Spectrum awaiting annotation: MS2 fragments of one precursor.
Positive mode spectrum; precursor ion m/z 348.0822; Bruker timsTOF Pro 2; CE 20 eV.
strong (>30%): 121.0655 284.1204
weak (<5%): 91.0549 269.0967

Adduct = [M+H]+
Neutral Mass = 347.0740
Precursor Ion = C16H15FN3O3S+
Formula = C16H14FN3O3S
Rdbe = 11
Groups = sulfone, methoxy, benzene ring, aryl fluoride
Smiles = COc1cccc(CS(=O)(=O)c2nnc(-c3ccccc3F)[nH]2)c1
